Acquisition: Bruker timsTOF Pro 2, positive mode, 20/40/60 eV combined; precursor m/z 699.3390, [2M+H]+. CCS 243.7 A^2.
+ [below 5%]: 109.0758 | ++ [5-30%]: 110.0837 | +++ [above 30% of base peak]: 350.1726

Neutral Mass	349.1651
Precursor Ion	C36H39N14O2+
Fragments	350.1726 C18H20N7O+, 110.0837 C6H10N2+, 109.0758 C6H9N2+
Formula	C18H19N7O
Rdbe	13
Groups	amide, benzene ring, imidazole, pyrazole
Smiles	Cn1cncc1CCC(=O)Nc1n[nH]c2c1c(-c1ccccc1)nn2C
